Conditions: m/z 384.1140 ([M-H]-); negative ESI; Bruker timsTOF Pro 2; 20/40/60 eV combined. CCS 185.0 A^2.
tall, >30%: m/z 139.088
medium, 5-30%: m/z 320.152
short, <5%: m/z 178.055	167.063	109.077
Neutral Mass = 385.1209
Precursor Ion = C18H18N5O3S-
Fragments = 320.152 C18H18N5O-
Neutral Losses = O2S (sulfur dioxide) to 320.152
Formula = C18H19N5O3S
Rdbe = 12
Groups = aniline nitrogen; sulfonamide; benzene ring
Smiles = O=S1(=O)c2cccc3cccc(c23)N1Cc1nnnn1CC1CCOCC1
